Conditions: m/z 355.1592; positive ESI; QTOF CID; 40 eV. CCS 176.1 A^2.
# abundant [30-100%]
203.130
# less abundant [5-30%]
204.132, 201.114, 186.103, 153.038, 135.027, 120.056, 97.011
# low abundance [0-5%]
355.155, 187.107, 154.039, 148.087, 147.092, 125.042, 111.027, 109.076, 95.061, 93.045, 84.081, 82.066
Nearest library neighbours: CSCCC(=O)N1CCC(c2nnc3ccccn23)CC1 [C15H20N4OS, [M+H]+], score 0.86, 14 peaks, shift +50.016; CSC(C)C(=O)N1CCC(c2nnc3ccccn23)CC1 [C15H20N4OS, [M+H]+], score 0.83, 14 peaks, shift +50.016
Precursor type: [M+H]+
Identify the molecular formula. C19H22N4OS
Peak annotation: 203.130 C11H15N4+, 186.103 C11H12N3+, 153.038 C8H9OS+, 120.056 C6H6N3+, 97.011 C5H5S+
Signature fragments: 84.081 = tetrahydropyridinium (piperidine type)
Annotated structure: O=C(CCCc1cccs1)N1CCC(c2nnc3ccccn23)CC1
Chemical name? 4-(thiophen-2-yl)-1-(4-{[1,2,4]triazolo[4,3-a]pyridin-3-yl}piperidin-1-yl)butan-1-one
